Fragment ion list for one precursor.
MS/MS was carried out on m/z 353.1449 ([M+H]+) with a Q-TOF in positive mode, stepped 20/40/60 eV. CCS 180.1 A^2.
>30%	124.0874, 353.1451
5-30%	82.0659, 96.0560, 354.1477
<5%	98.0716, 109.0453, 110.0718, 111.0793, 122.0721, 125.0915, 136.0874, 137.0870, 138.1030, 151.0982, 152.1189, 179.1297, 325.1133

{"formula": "C16H21FN4O2S", "smiles": "c1cc(C)c(F)cc1S(=O)(=O)N1CCC(c2nncn2CC)CC1"}
